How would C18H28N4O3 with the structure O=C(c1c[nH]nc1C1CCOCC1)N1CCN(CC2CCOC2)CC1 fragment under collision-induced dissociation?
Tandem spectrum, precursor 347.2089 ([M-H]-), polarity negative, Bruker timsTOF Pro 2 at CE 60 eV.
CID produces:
(133.040,1000);
(121.076,406);
(217.111,298);
(147.055,242);
(148.053,234);
(317.201,227);
(220.108,129);
(190.099,109);
(162.064,98);
(159.056,94);
(275.148,84);
(176.083,83)
Ion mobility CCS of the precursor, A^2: 196.2
